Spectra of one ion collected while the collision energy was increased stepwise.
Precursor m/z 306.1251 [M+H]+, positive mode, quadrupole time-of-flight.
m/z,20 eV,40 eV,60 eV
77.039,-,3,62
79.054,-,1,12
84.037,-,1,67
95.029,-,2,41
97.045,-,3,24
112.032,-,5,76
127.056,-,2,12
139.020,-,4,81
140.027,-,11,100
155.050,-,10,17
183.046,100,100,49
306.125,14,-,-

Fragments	183.046 C9H8FO3+, 155.050 C8H8FO2+, 139.020 C7H4FO2+, 127.056 C7H8FO+, 97.045 C6H6F+, 95.029 C6H4F+, 77.039 C6H5+
Formula	C15H16FN3O3
Smiles	COc1cc(F)c(C(=O)N2CCc3[nH]ncc3C2)cc1OC
Name	5-(2-fluoro-4,5-dimethoxybenzoyl)-1H,4H,5H,6H,7H-pyrazolo[4,3-c]pyridine
